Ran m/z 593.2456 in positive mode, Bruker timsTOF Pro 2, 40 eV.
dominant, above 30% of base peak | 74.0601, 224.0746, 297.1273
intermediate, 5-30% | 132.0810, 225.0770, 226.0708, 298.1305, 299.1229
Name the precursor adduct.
[2M+H]+
Molecular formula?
C14H20N2O3S
Main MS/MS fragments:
224.0746 C11H14NO2S+; 132.0810 C9H10N+; 74.0601 C3H8NO+
Detected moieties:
amide; aniline nitrogen; sulfonamide; benzene ring
Translate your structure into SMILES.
CC(=O)N(C)C(C)c1cccc(N2CCCS2(=O)=O)c1
What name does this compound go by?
N-{1-[3-(1,1-dioxo-1lambda6,2-thiazolidin-2-yl)phenyl]ethyl}-N-methylacetamide
